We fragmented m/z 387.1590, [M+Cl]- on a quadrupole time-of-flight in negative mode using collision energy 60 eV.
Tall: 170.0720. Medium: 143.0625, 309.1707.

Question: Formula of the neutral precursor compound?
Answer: C20H24N4O2
Question: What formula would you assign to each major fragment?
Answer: 309.1707 C18H21N4O-; 170.0720 C10H8N3-
Question: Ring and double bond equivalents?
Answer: 11
Question: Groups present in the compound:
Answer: amide; benzene ring; piperidine; pyrimidine
Question: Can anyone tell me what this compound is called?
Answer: 3-(1-acetylpiperidin-4-yl)-N-(2-phenylpyrimidin-5-yl)propanamide
Question: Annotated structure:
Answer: c1ccccc1-c1ncc(NC(=O)CCC2CCN(C(C)=O)CC2)cn1
